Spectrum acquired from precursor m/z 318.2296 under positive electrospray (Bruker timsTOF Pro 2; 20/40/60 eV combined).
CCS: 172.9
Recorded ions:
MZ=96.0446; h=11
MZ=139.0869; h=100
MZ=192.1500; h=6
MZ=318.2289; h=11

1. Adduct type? [M+H]+
2. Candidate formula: C17H27N5O
3. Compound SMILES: n1ccc(C2C(CN(C)Cc3cc(C)on3)CCCN2C)n1C
